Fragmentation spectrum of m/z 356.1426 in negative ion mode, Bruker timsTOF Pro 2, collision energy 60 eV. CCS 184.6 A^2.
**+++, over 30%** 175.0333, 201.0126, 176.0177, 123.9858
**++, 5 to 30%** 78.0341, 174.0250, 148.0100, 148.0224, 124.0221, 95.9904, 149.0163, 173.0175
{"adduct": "[M-H]-", "neutral_mass": "357.1511", "precursor_ion": "C19H22N3O2S-", "fragments": "201.0126 C10H5N2OS-, 176.0177 C9H6NOS-, 175.0333 C9H7N2S-, 123.9858 C5H2NOS-, 78.0341 C5H4N-", "formula": "C19H23N3O2S", "rdbe": "10", "groups": "amide; pyridine; thiophene", "smiles": "CCC1CCC(NC(=O)c2sccc2NC(=O)c2ccncc2)CC1"}
